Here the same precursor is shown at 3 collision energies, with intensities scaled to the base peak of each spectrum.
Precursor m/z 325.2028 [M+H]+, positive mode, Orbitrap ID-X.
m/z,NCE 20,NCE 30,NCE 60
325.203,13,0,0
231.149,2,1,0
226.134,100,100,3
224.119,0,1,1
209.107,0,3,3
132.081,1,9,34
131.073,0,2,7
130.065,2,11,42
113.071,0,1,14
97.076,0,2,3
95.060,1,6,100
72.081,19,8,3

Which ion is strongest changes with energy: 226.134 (C14H16N3+) at the low end, 95.060 (C5H7N2+) at the high end.
FRAGMENTS: 226.134 C14H16N3+, 132.081 C9H10N+, 130.065 C9H8N+, 95.060 C5H7N2+, 72.081 C4H10N+
FORMULA: C19H24N4O
SMILES: [nH]1nc(CN2Cc3ccccc3CC2C(=O)N2CCCC2)cc1C
